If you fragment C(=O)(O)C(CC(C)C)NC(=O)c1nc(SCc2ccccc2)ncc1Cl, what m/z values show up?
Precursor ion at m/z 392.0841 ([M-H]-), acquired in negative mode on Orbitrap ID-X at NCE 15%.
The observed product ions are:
57.9750/6 144.9621/13[C4H2ClN2S-] 163.9917/3[C6H2N3OS-] 171.9729/3[C5H3ClN3S-] 221.0610/13 235.0082/57 253.0187/74 255.0450/2 256.0299/11 257.0374/100 269.1091/3 278.1273/3 284.1209/3 289.0270/6 312.1152/95[C17H18N3OS-] 320.0968/55[C16H19ClN3S-] 348.0918/75[C17H19ClN3OS-] 392.0813/58[C18H19ClN3O3S-]
